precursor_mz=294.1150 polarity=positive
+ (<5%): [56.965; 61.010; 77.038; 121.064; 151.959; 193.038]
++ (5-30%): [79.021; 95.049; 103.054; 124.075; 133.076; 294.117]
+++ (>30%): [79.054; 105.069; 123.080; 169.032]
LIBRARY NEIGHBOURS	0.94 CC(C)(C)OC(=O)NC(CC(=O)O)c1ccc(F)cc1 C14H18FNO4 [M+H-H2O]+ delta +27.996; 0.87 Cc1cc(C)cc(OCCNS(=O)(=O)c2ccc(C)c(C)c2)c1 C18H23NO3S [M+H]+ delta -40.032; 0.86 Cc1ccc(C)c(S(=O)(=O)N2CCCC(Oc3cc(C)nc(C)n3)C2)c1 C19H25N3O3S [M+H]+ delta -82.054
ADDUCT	[M+H-H2O]+
FORMULA	C15H21NO4S
FRAGMENTS	169.032 C8H9O2S+; 105.069 C8H9+; 79.054 C6H7+
DIAGNOSTIC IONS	77.038 = phenyl
SMILES	Cc1ccc(C)c(S(=O)(=O)N2CCCC2CCC(=O)O)c1
INSTRUMENT	Orbitrap ID-X
COLLISION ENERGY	stepped or merged NCE 20/30/60
